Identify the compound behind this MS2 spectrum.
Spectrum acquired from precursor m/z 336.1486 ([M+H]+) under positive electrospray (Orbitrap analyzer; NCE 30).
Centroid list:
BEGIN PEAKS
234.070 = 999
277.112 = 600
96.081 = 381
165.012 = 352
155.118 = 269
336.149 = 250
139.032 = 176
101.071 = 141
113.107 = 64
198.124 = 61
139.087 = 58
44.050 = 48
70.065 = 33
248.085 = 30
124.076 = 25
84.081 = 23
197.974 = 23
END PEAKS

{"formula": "C15H21N5O2S", "rdbe": "8", "groups": "amide, tertiary amine, piperidine, imidazole, thiazole", "smiles": "C1(NC(=O)c2sc3nccn3c2C)CCN(CC(=O)NC)CC1", "name": "3-methyl-N-{1-[(methylcarbamoyl)methyl]piperidin-4-yl}imidazo[2,1-b][1,3]thiazole-2-carboxamide"}
